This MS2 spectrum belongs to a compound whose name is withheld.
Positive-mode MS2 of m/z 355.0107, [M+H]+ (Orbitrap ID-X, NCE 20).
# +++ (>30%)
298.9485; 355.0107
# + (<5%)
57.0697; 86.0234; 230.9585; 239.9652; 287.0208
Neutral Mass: 354.0038
Precursor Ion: C14H16BrN2O2S+
Fragments: 298.9485 C10H8BrN2O2S+; 57.0697 C4H9+
Neutral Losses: C4H8 (butene) to 298.9485
Diagnostic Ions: 57.0697 = butyl cation
Formula: C14H15BrN2O2S
Rdbe: 8
Groups: thioether; benzene ring; pyrimidine; aryl bromide
Smiles: CC(C)CSc1nc(O)cc(=O)n1-c1ccc(Br)cc1
